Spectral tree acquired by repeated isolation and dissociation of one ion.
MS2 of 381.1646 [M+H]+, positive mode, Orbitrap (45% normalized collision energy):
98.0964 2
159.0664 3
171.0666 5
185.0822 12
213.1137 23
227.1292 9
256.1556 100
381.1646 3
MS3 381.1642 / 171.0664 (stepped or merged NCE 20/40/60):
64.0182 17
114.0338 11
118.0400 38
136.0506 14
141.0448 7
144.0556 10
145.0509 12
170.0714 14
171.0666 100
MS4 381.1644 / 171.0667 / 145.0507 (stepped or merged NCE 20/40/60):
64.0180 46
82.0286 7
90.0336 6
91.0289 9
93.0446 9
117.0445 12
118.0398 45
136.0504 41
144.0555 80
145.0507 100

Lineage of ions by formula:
C17H20F3N6O+, minus C8H13F3N2O gives C9H7N4+, minus C2H2 gives C7H5N4+
1. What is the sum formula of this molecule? C17H19F3N6O
2. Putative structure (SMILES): CCC1CN(C(=O)NCC(F)(F)F)CC1c1cnc2cnc3[nH]ccc3n12
3. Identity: Upadacitinib
